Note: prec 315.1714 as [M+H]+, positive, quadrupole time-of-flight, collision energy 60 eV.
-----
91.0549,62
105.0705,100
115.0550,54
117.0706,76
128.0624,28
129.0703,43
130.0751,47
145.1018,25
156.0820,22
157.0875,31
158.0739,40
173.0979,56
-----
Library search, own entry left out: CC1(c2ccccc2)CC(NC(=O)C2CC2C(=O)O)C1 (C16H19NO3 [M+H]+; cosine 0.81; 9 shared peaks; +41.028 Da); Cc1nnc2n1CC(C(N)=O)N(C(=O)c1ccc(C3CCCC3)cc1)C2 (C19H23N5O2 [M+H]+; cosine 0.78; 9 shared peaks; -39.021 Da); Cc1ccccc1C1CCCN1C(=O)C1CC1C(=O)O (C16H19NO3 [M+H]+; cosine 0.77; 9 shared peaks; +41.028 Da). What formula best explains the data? C18H22N2O3. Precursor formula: C18H23N2O3+. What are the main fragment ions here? 173.0979 C12H13O+; 117.0706 C9H9+; 115.0550 C9H7+; 105.0705 C8H9+; 91.0549 C7H7+. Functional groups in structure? benzene ring. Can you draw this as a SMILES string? c1cc(C)ccc1C1(c2noc(C3CCCO3)n2)CCOCC1. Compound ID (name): 3-[4-(4-methylphenyl)oxan-4-yl]-5-[(2S)-oxolan-2-yl]-1,2,4-oxadiazole.
